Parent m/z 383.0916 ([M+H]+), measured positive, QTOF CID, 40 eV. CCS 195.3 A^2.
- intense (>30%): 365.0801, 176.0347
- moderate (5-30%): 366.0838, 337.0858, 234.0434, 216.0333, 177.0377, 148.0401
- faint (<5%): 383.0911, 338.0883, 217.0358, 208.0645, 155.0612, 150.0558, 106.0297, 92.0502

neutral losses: H2O (water) to 365.0801
formula: C19H15ClN4O3
groups: amide, lactam, benzene ring, pyrazole, aryl chloride
smiles: c1(C)cn(-c2ccccc2Cl)nc1NC(=O)c1ccc2c(c1)NC(=O)CO2
